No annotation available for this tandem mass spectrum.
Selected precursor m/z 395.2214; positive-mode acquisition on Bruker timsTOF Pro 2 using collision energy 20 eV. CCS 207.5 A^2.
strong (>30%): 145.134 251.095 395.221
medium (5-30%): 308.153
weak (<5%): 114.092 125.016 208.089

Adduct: [M+H]+
Formula: C20H31ClN4O2
Smiles: C1CN(CCN(C)C(=O)NC2CCN(Cc3ccc(Cl)cc3)CC2)CCO1
Name: 1-{1-[(4-chlorophenyl)methyl]piperidin-4-yl}-3-methyl-3-[2-(morpholin-4-yl)ethyl]urea
